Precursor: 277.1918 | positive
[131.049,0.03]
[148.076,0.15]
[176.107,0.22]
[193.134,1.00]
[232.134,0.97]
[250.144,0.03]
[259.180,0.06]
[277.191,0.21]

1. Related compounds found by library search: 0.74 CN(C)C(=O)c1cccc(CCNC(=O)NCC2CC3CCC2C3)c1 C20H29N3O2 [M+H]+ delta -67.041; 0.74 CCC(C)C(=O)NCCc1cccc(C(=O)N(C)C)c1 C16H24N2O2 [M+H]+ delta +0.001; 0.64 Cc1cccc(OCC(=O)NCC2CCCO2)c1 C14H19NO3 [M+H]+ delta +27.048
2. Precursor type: [M+H-H2O]+
3. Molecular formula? C16H26N2O3
4. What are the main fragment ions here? 232.134 C14H18NO2+; 193.134 C11H17N2O+; 176.107 C11H14NO+; 148.076 C9H10NO+
5. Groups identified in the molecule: amide, lactam, methoxy
6. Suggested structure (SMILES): COC1CCCCN(CC(=O)N2CCC(C)=C(C)C2)C1=O
7. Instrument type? Bruker timsTOF Pro 2
8. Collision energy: 20 eV
9. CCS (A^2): 163.4
